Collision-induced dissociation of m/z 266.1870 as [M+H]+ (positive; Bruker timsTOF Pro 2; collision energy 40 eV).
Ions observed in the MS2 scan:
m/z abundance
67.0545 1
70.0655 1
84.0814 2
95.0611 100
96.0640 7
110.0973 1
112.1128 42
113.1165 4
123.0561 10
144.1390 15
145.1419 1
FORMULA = C14H23N3O2
SMILES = COCC1CCCCN(C(=O)Cc2cc(C)[nH]n2)C1
